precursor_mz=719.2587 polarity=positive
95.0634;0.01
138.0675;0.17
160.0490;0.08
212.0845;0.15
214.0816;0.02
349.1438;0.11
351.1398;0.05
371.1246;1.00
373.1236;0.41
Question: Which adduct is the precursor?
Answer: [2M+Na]+
Question: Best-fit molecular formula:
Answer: C17H21ClN4O2
Question: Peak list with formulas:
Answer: 371.1246 C17H21ClN4NaO2+, 212.0845 C11H15ClNO+, 160.0490 C6H7N3NaO+
Question: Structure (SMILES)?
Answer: Cn1ccnc1CNC(=O)N1CCC(Oc2ccccc2Cl)CC1
Question: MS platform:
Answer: Bruker timsTOF Pro 2
Question: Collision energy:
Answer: 40 eV
Question: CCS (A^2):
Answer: 263.2
